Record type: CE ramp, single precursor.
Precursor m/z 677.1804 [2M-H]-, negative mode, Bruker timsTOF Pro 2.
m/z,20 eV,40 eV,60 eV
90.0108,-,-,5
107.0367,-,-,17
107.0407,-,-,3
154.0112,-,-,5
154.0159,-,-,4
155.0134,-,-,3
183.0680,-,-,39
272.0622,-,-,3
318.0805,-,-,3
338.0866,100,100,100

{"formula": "C17H11F2N5O", "smiles": "c1(N)c(C#N)cnn1-c1cccc(C(=O)Nc2ccc(F)c(F)c2)c1", "name": "3-(5-amino-4-cyano-1H-pyrazol-1-yl)-N-(3,4-difluorophenyl)benzamide"}
